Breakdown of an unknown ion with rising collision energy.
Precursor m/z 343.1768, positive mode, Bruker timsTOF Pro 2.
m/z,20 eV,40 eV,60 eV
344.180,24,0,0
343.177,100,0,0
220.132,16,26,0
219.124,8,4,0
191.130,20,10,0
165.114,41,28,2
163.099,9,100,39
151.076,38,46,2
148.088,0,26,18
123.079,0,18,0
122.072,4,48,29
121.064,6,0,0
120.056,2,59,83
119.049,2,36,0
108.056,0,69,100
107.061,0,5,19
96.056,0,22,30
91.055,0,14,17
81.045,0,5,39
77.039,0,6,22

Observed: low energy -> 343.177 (C18H23N4O3+) base peak; high energy -> 108.056 (C5H6N3+) base peak.
Ionization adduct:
[M+H]+
Which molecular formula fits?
C18H22N4O3
What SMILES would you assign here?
COc1ccc(OC(C)C(=O)N2CCN(c3cnccn3)CC2)cc1
